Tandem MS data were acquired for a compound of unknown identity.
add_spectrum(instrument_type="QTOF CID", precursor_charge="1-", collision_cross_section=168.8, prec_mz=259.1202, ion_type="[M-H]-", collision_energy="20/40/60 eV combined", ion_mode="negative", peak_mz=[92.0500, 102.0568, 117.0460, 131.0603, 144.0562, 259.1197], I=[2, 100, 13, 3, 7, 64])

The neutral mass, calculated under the [M-H]- assumption, is 259.1202 + 1.0073 = 260.1275 Da.
We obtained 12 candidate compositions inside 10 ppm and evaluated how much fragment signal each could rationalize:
C13H16N4O2 +0.6 ppm, 100%
C10H17FN4O3 -3.8 ppm, 81%
C11H21N2O3P -5.8 ppm, 81%
C7H18F2N4O4 -8.2 ppm, 82%
best_formula=C13H16N4O2 ppm_error=+0.6 rdbe=8
My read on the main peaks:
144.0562 C8H6N3-, loss of C5H9NO2
102.0568 C4H8NO2-, loss of C9H7N3
Bond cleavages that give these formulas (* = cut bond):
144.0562 *c1cnn(-c2ccccc2)n1
102.0568 *N(C)C(C)C(=O)O
Identification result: 2-{methyl[(2-phenyl-2H-1,2,3-triazol-4-yl)methyl]amino}propanoic acid (C13H16N4O2) with SMILES N(C)(Cc1cnn(-c2ccccc2)n1)C(C)C(=O)O.
